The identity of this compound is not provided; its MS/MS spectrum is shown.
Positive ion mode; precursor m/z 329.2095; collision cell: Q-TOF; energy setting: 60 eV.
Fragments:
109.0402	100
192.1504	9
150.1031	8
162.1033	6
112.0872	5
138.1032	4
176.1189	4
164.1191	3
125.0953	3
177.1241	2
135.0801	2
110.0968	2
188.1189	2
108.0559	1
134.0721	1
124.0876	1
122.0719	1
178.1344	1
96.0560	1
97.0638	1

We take [M+H]+, so the intact neutral weighs 329.2095 - 1.0073 = 328.2022 Da.
Taking C17H24N6O from the 24 candidates at 10 ppm (+3.2 ppm error, RDBE 9).
Diagnostic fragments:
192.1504 C11H18N3+, loss of C6H7N3O
176.1189 C10H14N3+, loss of C7H11N3O
164.1191 C9H14N3+, loss of C8H11N3O
162.1033 C9H12N3+, loss of C8H13N3O
150.1031 C8H12N3+, loss of C9H13N3O
138.1032 C7H12N3+, loss of C10H13N3O
112.0872 C5H10N3+, loss of C12H15N3O
109.0402 C5H5N2O+, loss of C12H20N4
The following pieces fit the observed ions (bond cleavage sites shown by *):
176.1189 *C(c1nc(C(C)C)n[nH]1)C(*)C1CC1
138.1032 *CC(*)c1nc(C(C)C)n[nH]1
112.0872 *c1nc(C(C)C)n[nH]1
109.0402 *C(=O)c1cc(C)n[nH]1
Taken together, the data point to Cc1cc(C(=O)N2CC(c3nc(C(C)C)n[nH]3)C(C3CC3)C2)[nH]n1 (C17H24N6O).
